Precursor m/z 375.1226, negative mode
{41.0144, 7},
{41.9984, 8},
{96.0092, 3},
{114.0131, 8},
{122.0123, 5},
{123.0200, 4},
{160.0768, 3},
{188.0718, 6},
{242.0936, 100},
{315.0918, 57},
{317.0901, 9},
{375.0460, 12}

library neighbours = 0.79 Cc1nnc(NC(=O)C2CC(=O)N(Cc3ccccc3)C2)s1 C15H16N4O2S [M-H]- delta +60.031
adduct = [M+Cl]-
formula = C18H20N4O3
fragments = 160.0768 C10H10NO-; 123.0200 C5H3N2O2-; 41.9984 CNO-; 41.0144 CHN2-
smiles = CCn1cccc1-c1noc(CNC(=O)Cc2ccc(OC)cc2)n1
name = N-((3-(1-ethyl-1H-pyrrol-2-yl)-1,2,4-oxadiazol-5-yl)methyl)-2-(4-methoxyphenyl)acetamide
instrument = Orbitrap ID-X, MSn scans merged into one pseudo-MS2
collision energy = merged NCE 15/20/40/60
